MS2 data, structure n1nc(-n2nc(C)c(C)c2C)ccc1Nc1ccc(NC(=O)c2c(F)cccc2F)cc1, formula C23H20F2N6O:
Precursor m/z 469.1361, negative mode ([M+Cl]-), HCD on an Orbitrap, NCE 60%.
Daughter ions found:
**Abundant** 113.0198, 93.0137, 319.1291, 109.0760
